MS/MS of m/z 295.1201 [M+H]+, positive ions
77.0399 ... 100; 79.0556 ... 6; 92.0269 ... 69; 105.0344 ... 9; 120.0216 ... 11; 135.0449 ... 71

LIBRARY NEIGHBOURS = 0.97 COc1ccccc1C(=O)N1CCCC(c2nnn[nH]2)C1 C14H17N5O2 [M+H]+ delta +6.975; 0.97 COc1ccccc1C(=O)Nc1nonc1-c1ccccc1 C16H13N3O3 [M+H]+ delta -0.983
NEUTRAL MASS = 294.1117
FORMULA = C16H14N4O2
PRECURSOR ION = C16H15N4O2+
GROUPS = amide; methoxy; benzene ring
SMILES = COc1ccccc1C(=O)Nc1ccccc1-c1nnc[nH]1
NAME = 2-methoxy-N-[2-(4H-1,2,4-triazol-3-yl)phenyl]benzamide
INSTRUMENT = Bruker timsTOF Pro 2
COLLISION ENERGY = 60 eV
